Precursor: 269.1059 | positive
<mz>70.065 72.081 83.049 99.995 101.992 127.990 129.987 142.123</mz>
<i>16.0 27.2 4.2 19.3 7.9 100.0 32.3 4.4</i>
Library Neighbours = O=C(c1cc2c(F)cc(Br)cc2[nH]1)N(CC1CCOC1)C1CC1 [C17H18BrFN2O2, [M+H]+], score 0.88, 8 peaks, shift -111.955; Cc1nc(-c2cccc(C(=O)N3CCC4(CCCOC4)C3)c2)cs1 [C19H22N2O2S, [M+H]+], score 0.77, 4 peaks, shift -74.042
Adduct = [M+H]+
Formula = C13H17ClN2O2
Fragments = 142.123 C8H16NO+; 127.990 C5H3ClNO+; 99.995 C4H3ClN+; 83.049 C5H7O+; 72.081 C4H10N+; 70.065 C4H8N+
Groups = amide; aryl chloride
Smiles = O=C(c1cc(Cl)c[nH]1)N(CC1CCOC1)C1CC1
Instrument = Bruker timsTOF Pro 2
Collision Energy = 40 eV
Ccs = 159.5
